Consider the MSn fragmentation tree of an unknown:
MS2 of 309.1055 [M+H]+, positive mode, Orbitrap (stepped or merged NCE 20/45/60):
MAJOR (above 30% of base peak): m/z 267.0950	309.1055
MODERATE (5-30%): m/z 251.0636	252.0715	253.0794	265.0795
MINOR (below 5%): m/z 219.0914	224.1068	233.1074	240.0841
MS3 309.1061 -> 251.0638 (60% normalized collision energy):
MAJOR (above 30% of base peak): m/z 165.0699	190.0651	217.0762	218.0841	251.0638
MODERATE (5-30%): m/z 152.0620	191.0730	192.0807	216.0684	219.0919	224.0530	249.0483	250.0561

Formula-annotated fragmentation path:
C18H17N2OS+ -(C3H6O)-> C15H11N2S+
Q: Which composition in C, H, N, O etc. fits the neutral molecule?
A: C18H16N2OS
Q: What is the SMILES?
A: CC(=O)CSc1nc2c(c(-c3ccccc3)c1C#N)CCC2
